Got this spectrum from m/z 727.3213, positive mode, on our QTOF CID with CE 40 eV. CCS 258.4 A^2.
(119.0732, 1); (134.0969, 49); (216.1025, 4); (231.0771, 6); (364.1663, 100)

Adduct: [2M+H]+
Formula: C21H21N3O3
Smiles: C1(=O)CN(C(=O)C2CC(=O)N(c3ccccc3CC)C2)c2ccccc2N1
